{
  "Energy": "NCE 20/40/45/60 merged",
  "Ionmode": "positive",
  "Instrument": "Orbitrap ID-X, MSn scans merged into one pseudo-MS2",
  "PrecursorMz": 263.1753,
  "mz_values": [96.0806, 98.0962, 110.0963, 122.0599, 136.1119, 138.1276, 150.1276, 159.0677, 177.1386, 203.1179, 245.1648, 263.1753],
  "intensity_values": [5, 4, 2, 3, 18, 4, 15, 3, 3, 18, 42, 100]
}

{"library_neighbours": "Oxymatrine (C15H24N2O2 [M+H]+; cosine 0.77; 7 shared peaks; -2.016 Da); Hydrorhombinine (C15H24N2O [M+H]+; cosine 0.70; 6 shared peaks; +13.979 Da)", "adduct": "[M+H]+", "candidate_formulas": "C15H22N2O2 (-0.4 ppm), C10H23ClN6 (+2.9 ppm), C8H22N8S (-3.0 ppm), C12H23FN2O3 (-4.8 ppm)", "formula": "C15H22N2O2", "rdbe": "6", "class": "Matrine alkaloids", "np_class": "Alkaloids > Lysine alkaloids", "smiles": "O=C1C=CCC2C3CCC[N+]4([O-])CCCC(CN12)C34", "name": "Oxysophocarpine", "reported_from": "Sophora flavescens, Sophora tonkinensis and others"}
